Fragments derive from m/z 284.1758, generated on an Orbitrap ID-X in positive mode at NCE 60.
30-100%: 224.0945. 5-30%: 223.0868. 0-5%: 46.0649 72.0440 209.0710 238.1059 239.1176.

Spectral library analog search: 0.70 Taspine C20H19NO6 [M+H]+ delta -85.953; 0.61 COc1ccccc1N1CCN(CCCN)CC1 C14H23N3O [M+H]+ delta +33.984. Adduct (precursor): [M+H]+. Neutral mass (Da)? 283.1685. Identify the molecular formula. C17H21N3O. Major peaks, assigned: 224.0945 C14H12N2O+, 223.0868 C14H11N2O+, 72.0440 C3H6NO+. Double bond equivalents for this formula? 9. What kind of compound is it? Biphenyls and derivatives. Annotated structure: CN(C)C(=O)Nc1cccc(-c2ccc(N(C)C)cc2)c1. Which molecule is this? Atglistatin.
